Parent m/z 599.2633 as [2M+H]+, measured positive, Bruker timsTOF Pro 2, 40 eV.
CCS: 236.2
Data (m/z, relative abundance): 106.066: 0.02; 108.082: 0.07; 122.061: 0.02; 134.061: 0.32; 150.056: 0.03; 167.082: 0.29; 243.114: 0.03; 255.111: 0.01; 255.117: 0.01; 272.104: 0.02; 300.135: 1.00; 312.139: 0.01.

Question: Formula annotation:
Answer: C16H17N3O3
Question: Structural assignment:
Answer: c1ccc(OCC(N)=O)cc1NC(=O)c1cc[nH]c1C1CC1
Question: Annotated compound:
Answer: N-[3-(carbamoylmethoxy)phenyl]-2-cyclopropyl-1H-pyrrole-3-carboxamide
